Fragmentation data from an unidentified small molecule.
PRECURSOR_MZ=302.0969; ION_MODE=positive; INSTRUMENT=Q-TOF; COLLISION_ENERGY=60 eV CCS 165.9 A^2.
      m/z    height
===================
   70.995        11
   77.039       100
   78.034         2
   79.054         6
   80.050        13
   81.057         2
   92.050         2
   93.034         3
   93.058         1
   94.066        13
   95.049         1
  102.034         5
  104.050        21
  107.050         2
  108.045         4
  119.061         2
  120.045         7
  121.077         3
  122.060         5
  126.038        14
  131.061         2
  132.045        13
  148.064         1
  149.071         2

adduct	[M+H]+
formula	C15H15N3O2S
smiles	CCc1nc(Cc2nc(COc3ccccc3)no2)cs1
